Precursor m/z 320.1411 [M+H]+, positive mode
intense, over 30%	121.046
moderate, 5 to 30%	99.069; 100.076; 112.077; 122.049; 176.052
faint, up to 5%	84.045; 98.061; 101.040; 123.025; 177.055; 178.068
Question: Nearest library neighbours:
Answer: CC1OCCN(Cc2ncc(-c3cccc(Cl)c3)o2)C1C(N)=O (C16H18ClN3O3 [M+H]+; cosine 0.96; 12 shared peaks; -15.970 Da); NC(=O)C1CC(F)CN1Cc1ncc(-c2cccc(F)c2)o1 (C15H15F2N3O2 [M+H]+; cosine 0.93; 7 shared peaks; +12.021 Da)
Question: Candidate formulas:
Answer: C17H22NO3P (+0.3 ppm), C9H24ClFN5O2P (-0.6 ppm), C16H18FN3O3 (+1.9 ppm), C14H20F3N3S (+2.6 ppm), C14H15F2N7 (-5.9 ppm); 43 CHNOPSFCl formulas within 10 ppm
Question: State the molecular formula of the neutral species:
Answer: C16H18FN3O3
Question: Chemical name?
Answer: (2R,3S)-4-{[5-(4-fluorophenyl)-1,3-oxazol-2-yl]methyl}-2-methylmorpholine-3-carboxamide
Question: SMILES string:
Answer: CC1OCCN(Cc2ncc(-c3ccc(F)cc3)o2)C1C(N)=O
Question: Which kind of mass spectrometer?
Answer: Bruker timsTOF Pro 2
Question: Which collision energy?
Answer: 40 eV
Question: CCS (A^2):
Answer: 174.4
